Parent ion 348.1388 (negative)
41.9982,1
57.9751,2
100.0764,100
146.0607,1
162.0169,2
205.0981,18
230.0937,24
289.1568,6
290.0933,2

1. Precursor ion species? [M-H]-
2. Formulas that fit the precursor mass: C17H23N3O3S (+0.2 ppm), C13H27F3NO2PS (+2.4 ppm), C10H17F6N7 (+3.2 ppm); 32 CHNOPSFCl formulas within 5 ppm
3. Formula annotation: C17H23N3O3S
4. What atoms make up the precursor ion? C17H22N3O3S-
5. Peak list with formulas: 205.0981 C11H13N2O2-; 100.0764 C5H10NO-
6. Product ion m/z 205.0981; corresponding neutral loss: C6H9NOS
7. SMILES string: CC(C)(C)C(=O)NC(=S)Nc1ccc(C(=O)N2CCOCC2)cc1
8. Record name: 2,2-dimethyl-N-{[4-(morpholin-4-ylcarbonyl)phenyl]carbamothioyl}propanamide
9. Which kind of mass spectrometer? Orbitrap ID-X
10. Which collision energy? NCE 30
